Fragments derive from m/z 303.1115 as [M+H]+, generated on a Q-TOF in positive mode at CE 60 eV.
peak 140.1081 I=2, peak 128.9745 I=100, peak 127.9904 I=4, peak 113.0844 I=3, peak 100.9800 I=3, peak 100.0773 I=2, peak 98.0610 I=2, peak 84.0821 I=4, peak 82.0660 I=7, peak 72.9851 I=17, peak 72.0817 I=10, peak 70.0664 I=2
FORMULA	C13H19ClN2O4
PRECURSOR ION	C13H20ClN2O4+
DIAGNOSTIC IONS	100.0773 = methylene-morpholinium
SMILES	C1(CO)(CNC(=O)c2coc(Cl)c2)COCC(C)N1C
NAME	5-chloro-N-{[(3S,5R)-3-(hydroxymethyl)-4,5-dimethylmorpholin-3-yl]methyl}furan-3-carboxamide
